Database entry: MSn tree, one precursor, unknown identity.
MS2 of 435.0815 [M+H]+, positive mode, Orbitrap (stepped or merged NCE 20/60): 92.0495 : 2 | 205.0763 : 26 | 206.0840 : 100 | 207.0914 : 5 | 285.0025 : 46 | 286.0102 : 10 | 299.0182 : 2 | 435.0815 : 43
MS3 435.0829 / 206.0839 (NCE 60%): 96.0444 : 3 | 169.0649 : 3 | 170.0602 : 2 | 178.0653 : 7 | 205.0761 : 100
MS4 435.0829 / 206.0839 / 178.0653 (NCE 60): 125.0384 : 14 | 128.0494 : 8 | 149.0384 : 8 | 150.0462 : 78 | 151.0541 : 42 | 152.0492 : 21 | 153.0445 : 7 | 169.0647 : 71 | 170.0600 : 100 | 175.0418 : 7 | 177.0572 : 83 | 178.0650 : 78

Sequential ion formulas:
C22H20BrN4O+, minus C8H10BrN2O gives C14H10N2+, minus CH2N gives C13H8N+
formula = C22H19BrN4O
smiles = O=C(CCc1c(-c2ccc(Br)cc2)nc2ccccn12)NCc1cccnc1
name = 3-[2-(4-BROMOPHENYL)IMIDAZO[1,2-A]PYRIDIN-3-YL]-N-[(PYRIDIN-3-YL)METHYL]PROPANAMIDE
